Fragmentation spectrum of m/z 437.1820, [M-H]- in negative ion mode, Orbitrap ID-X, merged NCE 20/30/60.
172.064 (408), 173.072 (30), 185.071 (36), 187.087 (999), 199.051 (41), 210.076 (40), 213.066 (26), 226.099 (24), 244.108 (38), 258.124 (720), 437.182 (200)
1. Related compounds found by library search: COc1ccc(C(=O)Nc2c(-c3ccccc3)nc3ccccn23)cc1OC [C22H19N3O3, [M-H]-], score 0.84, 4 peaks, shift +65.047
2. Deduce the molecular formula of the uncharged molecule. C23H26N4O5
3. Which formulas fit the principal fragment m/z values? 258.124 C14H16N3O2-; 187.087 C11H11N2O-; 172.064 C10H8N2O-
4. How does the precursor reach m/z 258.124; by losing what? C9H9NO3
5. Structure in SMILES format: CCNC(=O)CCc1nc2ccccc2n(CC(=O)Nc2cc(OC)cc(OC)c2)c1=O
6. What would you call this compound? 3-(4-{[(3,5-DIMETHOXYPHENYL)CARBAMOYL]METHYL}-3-OXO-3,4-DIHYDROQUINOXALIN-2-YL)-N-ETHYLPROPANAMIDE
